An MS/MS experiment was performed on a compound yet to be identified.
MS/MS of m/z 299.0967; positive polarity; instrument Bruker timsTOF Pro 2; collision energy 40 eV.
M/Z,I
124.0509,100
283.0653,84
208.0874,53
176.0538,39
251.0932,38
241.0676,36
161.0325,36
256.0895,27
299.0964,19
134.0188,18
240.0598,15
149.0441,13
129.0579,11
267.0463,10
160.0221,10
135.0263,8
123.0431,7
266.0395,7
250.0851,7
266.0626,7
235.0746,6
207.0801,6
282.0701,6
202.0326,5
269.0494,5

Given [M+H]+, one obtains M = 299.0967 - 1.0073 = 298.0894 Da.
Note: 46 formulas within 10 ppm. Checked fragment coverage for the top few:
C9H13F3N4O4 +1.8 ppm, 85%
C12H15FN4O2S -1.8 ppm, 89%
C15H14N4OS +2.0 ppm, 91%
C12H12F2N4O3 +5.6 ppm, 80%
C7H13ClF2N8O +8.5 ppm, 77%
Rather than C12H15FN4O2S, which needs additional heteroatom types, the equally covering C15H14N4OS is selected (+2.0 ppm, RDBE 11).
Main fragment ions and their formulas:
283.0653 C14H11N4OS+, loss of CH4
267.0463 C14H9N3OS+, loss of CH6N
266.0395 C14H8N3OS+, loss of CH7N
251.0932 C14H11N4O+, loss of methanethiol (CH4S)
250.0851 C14H10N4O+, loss of CH5S
135.0263 C8H7S+, loss of C7H8N4O
134.0188 C8H6S+, loss of C7H9N4O
It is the C15H14N4OS compound drawn as CSc1ccc(C=Cc2nc3c(cnn3C)c(=O)[nH]2)cc1.
